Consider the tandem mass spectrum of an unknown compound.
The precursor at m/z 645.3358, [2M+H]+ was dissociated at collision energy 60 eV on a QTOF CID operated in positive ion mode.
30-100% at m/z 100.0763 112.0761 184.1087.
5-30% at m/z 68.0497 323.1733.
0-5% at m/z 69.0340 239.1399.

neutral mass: 322.1641
precursor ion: C30H45N8O8+
fragments: 184.1087 C8H14N3O2+; 112.0761 C6H10NO+; 100.0763 C5H10NO+
formula: C15H22N4O4
rdbe: 7
groups: amide; lactam; methoxy; pyrrolidine
smiles: COC1CC(c2nc(C)no2)N(C(=O)C2CC(C)CC(=O)N2)C1
